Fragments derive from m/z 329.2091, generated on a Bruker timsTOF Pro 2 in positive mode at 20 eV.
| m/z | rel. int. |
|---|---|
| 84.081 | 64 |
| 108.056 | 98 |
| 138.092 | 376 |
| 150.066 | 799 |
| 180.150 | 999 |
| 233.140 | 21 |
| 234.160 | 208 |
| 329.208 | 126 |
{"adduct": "[M+H]+", "neutral_mass": "328.2012", "formula": "C17H24N6O", "rdbe": "9", "smiles": "Cc1cc(C)n(CC2CCCN2C(=O)CCNc2ncccn2)n1"}
